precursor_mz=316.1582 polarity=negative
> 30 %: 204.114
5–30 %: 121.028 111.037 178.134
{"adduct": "[M-H]-", "formula": "C16H20FN5O", "fragments": "204.114 C11H14N3O-, 178.134 C10H16N3-, 121.028 C5H3N3O-, 111.037 C5H4FN2-", "smiles": "O=C(Nc1cc(CC2CCCCC2)n[nH]1)Nc1ccncc1F", "name": "3-[3-(cyclohexylmethyl)-1H-pyrazol-5-yl]-1-(3-fluoropyridin-4-yl)urea", "instrument": "Bruker timsTOF Pro 2", "collision_energy": "40 eV", "ccs": "183.2"}
